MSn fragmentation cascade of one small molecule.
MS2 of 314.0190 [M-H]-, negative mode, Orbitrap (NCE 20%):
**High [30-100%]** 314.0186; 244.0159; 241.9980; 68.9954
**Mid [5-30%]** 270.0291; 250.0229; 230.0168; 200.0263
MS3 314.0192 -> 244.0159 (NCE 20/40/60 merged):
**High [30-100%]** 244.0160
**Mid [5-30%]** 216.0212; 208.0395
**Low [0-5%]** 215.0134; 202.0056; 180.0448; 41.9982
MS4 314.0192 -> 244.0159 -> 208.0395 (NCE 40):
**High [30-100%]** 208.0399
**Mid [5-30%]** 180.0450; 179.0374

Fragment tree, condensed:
C14H8ClF3NO2- -(CHF3)-> C13H7ClNO2- -(ClH)-> C13H6NO2-
Chemical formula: C14H9ClF3NO2. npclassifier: Alkaloids > Tryptophan alkaloids. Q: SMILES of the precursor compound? O=C1Nc2ccc(Cl)cc2C(C#CC2CC2)(C(F)(F)F)O1. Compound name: efavirenz.
